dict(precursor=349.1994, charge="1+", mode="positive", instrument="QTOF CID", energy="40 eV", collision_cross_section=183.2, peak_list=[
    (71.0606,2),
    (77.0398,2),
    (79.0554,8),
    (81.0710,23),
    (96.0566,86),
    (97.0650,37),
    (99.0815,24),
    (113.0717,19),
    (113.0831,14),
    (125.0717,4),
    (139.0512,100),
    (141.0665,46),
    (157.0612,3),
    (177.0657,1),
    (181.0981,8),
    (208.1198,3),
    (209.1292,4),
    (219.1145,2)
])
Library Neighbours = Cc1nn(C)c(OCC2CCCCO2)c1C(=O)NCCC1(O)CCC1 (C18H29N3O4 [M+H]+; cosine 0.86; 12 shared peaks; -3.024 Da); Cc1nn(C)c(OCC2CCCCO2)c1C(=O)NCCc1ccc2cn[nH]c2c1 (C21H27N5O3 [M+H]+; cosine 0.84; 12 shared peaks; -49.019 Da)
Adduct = [M+H]+
Formula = C16H24N6O3
Smiles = Cc1nn(C)c(OCC2CCCCO2)c1C(=O)NCc1cnn(C)n1
Name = 1,3-dimethyl-N-[(2-methyl-2H-1,2,3-triazol-4-yl)methyl]-5-[(oxan-2-yl)methoxy]-1H-pyrazole-4-carboxamide
